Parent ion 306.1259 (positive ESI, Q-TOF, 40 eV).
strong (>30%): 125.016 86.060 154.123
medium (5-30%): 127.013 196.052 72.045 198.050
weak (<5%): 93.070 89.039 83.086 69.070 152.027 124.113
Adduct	[M+H-H2O]+
Formula	C17H22ClNO3
Smiles	O=C(Cc1cccc(Cl)c1)N1CCOCC1C1CCCC1O
